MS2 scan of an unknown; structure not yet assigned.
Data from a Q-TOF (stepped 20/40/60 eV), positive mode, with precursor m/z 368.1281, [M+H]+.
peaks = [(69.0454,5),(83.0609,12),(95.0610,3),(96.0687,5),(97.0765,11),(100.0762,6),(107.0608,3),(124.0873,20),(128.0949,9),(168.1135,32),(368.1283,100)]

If [M+H]+ is correct, the neutral compound is 368.1281 - 1.0073 = 367.1208 Da.
Note: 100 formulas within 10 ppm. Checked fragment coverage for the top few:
C14H15F2N7O3 +1.0 ppm, 100%
C11H20Cl2FN9 +1.5 ppm, 100%
C12H17F4N7S +1.6 ppm, 100%
C16H21N3O5S +1.7 ppm, 100%
Fragment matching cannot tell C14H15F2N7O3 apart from C16H21N3O5S; the correct formula is C16H21N3O5S (+1.7 ppm, RDBE 8).
Diagnostic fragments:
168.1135 C8H14N3O+, loss of C8H8O4S
124.0873 C6H10N3+, loss of C10H12O5S
97.0765 C5H9N2+, loss of C11H13NO5S
96.0687 C5H8N2+, loss of C11H14NO5S
Give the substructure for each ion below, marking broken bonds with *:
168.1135 *Nc1c(C)nn(CCOC)c1C
124.0873 *Cn1nc(C)c(N*)c1C
97.0765 *c1c(C)nn(*)c1C
96.0687 *c1c(C)nn(*)c1C
Assigned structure COCCn1nc(C)c(NS(=O)(=O)c2ccc(C(=O)O)cc2C)c1C; molecular formula C16H21N3O5S.
